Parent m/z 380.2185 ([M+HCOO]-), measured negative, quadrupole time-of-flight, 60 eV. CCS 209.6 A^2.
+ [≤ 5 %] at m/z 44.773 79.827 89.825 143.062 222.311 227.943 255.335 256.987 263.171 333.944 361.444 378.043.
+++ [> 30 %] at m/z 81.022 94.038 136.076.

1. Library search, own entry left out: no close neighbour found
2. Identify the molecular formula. C18H29N3O3
3. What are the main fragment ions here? 136.076 C8H10NO-, 81.022 C4H3NO-
4. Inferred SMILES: CC1CC1N1CC(NC(=O)NC2CCCC23CCOCC3)CC1=O
